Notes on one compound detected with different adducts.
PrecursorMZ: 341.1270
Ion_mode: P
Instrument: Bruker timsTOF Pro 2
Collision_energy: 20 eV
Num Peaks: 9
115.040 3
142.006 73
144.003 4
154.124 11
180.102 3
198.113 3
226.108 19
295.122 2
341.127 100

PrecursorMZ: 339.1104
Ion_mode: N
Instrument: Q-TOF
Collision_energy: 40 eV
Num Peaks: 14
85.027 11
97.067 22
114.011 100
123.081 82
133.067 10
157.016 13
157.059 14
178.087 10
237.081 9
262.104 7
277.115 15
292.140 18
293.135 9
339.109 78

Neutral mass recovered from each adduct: 340.1197 from 341.1270 as [M+H]+; 340.1177 from 339.1104 as [M-H]-.
{"formula": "C16H21ClN2O4", "fragments": "from the [M+H]+ precursor, 226.108 C11H16NO4+, 180.102 C10H14NO2+, 154.124 C9H16NO+, 142.006 C6H5ClNO+", "smiles": "Cn1cc(Cl)cc1C(=O)N1CCC(C2CCC(C(=O)O)O2)CC1"}
